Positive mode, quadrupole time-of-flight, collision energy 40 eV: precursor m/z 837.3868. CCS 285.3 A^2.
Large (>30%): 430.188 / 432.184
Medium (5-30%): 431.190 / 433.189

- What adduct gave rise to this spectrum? [2M+Na]+
- Neutral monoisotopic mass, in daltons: 407.1976
- What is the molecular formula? C21H30ClN3O3
